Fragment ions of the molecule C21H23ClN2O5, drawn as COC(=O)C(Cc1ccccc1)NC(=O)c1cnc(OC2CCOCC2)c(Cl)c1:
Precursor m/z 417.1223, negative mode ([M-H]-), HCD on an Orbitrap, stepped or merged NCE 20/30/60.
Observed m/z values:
79.9896  5
107.0005  11
126.9821  18
127.9901  11
152.9851  36
154.9770  38
180.9799  12
241.0012  10
300.0302  100
326.0674  7
385.0956  28
417.1215  45
